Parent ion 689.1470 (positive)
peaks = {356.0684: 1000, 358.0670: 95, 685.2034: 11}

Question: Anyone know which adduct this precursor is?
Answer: [2M+Na]+
Question: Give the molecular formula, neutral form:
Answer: C15H15N3O4S
Question: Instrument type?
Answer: Bruker timsTOF Pro 2
Question: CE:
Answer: 20 eV
Question: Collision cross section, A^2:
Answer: 241.9
